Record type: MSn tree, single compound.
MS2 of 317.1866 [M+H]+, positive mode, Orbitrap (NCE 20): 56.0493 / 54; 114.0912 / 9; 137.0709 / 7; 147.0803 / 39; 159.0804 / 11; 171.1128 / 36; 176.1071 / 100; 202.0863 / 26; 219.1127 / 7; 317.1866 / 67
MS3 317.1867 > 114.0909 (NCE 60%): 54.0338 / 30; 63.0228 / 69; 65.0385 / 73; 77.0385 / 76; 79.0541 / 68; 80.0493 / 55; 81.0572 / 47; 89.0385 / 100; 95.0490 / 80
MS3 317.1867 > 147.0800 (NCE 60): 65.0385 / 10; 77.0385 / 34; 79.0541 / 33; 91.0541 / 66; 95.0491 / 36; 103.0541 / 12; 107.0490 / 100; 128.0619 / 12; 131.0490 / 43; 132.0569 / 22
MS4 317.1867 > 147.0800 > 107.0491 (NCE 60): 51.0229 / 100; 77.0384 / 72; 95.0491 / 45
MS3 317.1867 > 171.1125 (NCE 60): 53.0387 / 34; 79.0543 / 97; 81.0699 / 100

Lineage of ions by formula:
C18H25N2O3+ -(C12H13NO2)-> C6H12NO+
C18H25N2O3+ -(C8H14N2O2)-> C10H11O+ -(C3H4)-> C7H7O+
C18H25N2O3+ -(C10H10O)-> C8H15N2O2+
Which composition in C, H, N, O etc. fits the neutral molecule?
C18H24N2O3
Tentative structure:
O=C(NC1CCC(O)CC1)N1CC=C(c2ccc(O)cc2)CC1
